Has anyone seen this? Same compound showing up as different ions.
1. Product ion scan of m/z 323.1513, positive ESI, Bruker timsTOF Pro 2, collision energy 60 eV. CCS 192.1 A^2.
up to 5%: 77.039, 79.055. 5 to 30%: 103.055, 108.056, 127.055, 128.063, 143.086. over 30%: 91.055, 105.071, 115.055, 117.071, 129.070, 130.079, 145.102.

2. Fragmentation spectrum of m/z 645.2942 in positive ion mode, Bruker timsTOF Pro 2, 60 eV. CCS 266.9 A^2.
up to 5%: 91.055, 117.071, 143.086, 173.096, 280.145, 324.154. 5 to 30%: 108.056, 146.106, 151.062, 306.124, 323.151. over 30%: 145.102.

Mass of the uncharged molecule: 322.1440 from 323.1513 as [M+H]+; 322.1435 from 645.2942 as [2M+H]+.
FORMULA: C18H18N4O2
FRAGMENTS: from the [2M+H]+ precursor, 323.151 C18H19N4O2+, 306.124 C18H16N3O2+, 151.062 C6H7N4O+, 145.102 C11H13+, 108.056 C5H6N3+
SMILES: c1(-c2cc(C(N)=O)c[nH]2)noc(C2CCc3ccccc3CC2)n1
